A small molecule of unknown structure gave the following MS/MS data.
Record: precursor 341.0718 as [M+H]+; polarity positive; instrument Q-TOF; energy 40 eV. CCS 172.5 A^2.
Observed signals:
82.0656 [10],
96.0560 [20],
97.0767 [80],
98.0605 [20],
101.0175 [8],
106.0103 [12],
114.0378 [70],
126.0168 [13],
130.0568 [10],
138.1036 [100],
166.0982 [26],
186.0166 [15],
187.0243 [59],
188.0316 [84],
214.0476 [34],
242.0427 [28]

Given [M+H]+, one obtains M = 341.0718 - 1.0073 = 340.0645 Da.
Accurate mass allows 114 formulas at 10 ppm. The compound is C11H15F3N4OS2 (+1.7 ppm, 5 rings plus double bonds).
Explained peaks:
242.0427 C9H12N3OS2+, loss of C2H4F3N
126.0168 C3H3F3NO+, loss of C8H13N3S2
106.0103 C3H2F2NO+, loss of C8H14FN3S2
Annotated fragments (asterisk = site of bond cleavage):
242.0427 *C(=O)C(C)Sc1nnc(N2CCCC2)s1
126.0168 *C(=O)NCC(F)(F)F
Candidate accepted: CC(Sc1nnc(N2CCCC2)s1)C(=O)NCC(F)(F)F, C11H15F3N4OS2.
